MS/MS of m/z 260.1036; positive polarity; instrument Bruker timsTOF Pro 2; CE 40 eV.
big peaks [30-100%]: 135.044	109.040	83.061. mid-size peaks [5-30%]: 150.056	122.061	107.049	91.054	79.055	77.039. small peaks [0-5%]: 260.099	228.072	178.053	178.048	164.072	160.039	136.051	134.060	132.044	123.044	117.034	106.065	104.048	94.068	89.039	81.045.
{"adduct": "[M+H]+", "formula": "C13H13N3O3", "smiles": "Cc1cc(NC(=O)c2ccnn2C)ccc1C(=O)O", "name": "2-methyl-4-(1-methyl-1H-pyrazole-5-amido)benzoic acid"}
